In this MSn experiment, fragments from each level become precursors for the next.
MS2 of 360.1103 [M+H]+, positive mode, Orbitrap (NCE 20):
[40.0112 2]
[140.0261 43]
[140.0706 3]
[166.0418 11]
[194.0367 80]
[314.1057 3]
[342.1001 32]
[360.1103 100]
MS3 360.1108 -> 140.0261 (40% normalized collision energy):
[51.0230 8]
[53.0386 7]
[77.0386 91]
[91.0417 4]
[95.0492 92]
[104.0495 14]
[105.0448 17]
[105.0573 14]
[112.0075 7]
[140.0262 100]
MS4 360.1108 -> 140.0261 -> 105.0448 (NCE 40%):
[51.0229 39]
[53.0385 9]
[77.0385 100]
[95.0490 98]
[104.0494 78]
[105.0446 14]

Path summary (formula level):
C18H19ClN3O3+ -(C11H12N2O3)-> C7H7ClN+
- Molecular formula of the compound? C18H18ClN3O3
- Putative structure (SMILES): O=C(NC1CCN(c2ccccc2Cl)C1=O)c1onc2c1CCCC2
